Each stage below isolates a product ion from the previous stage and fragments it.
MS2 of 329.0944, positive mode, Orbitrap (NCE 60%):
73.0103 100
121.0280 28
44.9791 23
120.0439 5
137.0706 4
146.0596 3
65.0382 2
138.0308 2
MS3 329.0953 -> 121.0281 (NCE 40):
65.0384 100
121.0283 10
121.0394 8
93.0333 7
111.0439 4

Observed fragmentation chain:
C17H17N2O3S+ -(C10H12N2OS)-> C7H5O2+
Precursor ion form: [M+H]+
Deduce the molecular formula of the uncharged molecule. C17H16N2O3S
Canonical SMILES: O=C(NN=Cc1cccc(OC2CSC2)c1)c1ccccc1O
